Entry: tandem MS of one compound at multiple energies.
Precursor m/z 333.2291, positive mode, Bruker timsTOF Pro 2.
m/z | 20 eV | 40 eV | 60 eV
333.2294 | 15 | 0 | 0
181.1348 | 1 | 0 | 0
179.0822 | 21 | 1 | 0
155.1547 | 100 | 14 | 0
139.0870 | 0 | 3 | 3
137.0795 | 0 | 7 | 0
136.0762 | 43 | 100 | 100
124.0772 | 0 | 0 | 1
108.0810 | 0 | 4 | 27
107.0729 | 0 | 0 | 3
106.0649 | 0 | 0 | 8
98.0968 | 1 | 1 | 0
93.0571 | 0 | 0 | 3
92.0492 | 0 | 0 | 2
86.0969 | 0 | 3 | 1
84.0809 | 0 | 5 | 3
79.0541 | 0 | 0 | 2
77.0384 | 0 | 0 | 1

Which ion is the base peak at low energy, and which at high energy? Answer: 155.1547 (C9H19N2+) and 136.0762 (C8H10NO+), respectively.
Q: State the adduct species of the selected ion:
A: [M+H]+
Q: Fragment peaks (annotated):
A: 179.0822 C9H11N2O2+, 155.1547 C9H19N2+, 136.0762 C8H10NO+, 108.0810 C7H10N+
Q: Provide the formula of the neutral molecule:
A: C18H28N4O2
Q: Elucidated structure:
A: Cc1ccc(CNC(=O)N2CCN(C3CC3)CC(C)C2)c(=O)n1C
